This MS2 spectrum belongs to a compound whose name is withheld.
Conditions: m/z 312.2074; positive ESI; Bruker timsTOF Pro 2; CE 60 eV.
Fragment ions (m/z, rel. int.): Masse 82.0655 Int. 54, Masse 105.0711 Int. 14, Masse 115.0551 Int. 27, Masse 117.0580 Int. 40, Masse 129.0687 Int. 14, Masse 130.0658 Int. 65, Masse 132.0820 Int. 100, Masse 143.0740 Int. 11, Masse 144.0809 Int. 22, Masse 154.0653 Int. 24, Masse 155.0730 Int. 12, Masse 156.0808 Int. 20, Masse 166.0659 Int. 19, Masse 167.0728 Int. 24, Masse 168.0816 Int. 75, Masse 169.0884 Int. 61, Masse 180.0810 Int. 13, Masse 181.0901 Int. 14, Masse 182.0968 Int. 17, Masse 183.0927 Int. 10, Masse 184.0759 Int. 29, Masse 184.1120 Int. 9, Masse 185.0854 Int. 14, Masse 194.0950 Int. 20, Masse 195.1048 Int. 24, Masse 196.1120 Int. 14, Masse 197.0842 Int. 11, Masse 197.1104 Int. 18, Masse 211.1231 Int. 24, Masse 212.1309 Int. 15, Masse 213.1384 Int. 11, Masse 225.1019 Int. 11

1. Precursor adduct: [M+H]+
2. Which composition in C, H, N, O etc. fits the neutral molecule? C19H25N3O
3. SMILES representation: O=C(N1CCc2c(CN3CCCC3)cccc21)C12CC1CCN2
